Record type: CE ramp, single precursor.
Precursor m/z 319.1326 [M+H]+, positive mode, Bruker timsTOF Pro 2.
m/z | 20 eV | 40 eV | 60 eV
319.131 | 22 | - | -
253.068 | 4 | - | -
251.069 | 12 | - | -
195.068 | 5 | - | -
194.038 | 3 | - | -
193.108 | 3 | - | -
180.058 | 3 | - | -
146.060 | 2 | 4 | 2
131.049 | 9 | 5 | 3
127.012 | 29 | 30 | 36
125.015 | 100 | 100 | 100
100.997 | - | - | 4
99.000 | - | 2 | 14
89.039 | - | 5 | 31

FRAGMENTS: 251.069 C11H12ClN4O+, 125.015 C7H6Cl+, 89.039 C7H5+
FORMULA: C16H19ClN4O
SMILES: Cc1n[nH]nc1C(=O)N(Cc1ccccc1Cl)C1CCCC1
NAME: N-[(2-chlorophenyl)methyl]-N-cyclopentyl-5-methyl-2H-1,2,3-triazole-4-carboxamide
